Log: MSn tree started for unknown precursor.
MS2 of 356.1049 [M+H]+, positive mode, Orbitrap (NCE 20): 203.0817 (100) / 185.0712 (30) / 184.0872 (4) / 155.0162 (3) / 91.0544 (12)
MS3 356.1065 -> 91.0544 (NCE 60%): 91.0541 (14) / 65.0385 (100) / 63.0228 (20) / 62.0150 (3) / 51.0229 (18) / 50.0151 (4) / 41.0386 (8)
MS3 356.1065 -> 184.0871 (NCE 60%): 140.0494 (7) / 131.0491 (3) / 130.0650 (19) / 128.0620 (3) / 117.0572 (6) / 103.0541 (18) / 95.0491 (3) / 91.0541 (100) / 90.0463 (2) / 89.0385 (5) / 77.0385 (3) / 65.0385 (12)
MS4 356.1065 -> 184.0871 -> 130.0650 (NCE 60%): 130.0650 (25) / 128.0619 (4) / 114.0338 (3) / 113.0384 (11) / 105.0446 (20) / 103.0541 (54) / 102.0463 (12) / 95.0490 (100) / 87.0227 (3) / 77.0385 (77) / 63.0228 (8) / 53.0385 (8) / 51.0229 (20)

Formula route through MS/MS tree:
C18H18N3O3S+ -(C11H11N3O3S)-> C7H7+
C18H18N3O3S+ -(C7H8O3S)-> C11H10N3+ -(C2H2N2)-> C9H8N+
Question: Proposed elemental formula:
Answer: C18H17N3O3S
Question: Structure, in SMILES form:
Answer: Cc1ccc(S(=O)(=O)NC(=O)c2ccn(Cc3ccccc3)n2)cc1
